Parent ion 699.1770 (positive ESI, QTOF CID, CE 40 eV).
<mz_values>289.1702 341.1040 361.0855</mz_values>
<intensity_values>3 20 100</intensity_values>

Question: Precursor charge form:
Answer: [2M+Na]+
Question: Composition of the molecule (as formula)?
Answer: C18H15ClN4O
Question: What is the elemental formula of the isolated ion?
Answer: C36H30Cl2N8NaO2+
